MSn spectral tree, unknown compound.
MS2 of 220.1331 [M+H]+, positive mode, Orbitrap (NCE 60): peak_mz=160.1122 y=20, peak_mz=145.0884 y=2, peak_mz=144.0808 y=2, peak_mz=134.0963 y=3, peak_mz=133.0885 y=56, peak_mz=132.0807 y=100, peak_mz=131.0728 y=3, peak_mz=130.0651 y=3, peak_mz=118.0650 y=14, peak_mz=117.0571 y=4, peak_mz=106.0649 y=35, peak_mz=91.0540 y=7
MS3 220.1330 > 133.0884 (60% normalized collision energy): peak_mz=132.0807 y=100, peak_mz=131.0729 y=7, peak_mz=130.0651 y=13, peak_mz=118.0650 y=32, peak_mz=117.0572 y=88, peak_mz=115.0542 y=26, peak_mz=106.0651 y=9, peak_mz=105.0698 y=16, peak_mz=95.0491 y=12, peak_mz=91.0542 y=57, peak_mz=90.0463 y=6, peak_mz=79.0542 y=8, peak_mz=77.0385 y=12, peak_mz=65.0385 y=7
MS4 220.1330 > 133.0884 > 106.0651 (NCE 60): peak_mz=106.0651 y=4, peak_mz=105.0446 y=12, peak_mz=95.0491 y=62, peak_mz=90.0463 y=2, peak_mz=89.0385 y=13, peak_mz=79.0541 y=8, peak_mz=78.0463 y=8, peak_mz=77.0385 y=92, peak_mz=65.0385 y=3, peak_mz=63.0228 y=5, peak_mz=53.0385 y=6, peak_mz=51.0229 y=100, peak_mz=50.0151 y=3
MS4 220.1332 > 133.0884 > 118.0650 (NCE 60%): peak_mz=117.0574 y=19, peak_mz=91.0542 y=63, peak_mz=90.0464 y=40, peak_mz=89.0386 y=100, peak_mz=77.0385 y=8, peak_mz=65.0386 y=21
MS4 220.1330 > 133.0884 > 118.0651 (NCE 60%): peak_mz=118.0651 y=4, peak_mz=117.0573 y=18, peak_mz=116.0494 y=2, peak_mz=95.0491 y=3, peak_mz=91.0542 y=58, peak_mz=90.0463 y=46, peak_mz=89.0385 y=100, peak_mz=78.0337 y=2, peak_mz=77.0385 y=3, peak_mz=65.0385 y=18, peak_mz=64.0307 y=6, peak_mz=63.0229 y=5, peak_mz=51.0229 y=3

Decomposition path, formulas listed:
C13H18NO2+ -(C4H7O2)-> C9H11N+ -(C2H3)-> C7H8N+
C13H18NO2+ -(C4H7O2)-> C9H11N+ -(CH3)-> C8H8N+
C13H18NO2+ -(C4H7O2)-> C9H11N+ -(CH3)-> C8H8N+
Formula	C13H17NO2
Smiles	CC(CC(=O)O)N1CCCc2ccccc21
